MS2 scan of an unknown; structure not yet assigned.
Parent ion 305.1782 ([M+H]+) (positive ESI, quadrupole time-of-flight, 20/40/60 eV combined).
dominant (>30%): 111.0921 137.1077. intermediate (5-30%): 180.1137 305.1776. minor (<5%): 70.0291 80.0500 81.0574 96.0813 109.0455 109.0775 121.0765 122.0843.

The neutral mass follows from [M+H]+ as 305.1782 - 1.0073 = 304.1709 Da.
Accurate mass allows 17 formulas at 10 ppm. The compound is C16H21FN4O (+3.2 ppm, 8 rings plus double bonds).
Identify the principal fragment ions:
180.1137 C9H14N3O+, loss of C7H8FN
137.1077 C8H13N2+, loss of C8H9FN2O
122.0843 C7H10N2+, loss of C9H12FN2O
111.0921 C6H11N2+, loss of C10H11FN2O
Our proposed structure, Cc1nn(C)c(C)c1C(C)NC(=O)NCc1cccc(F)c1, matches the formula C16H21FN4O.
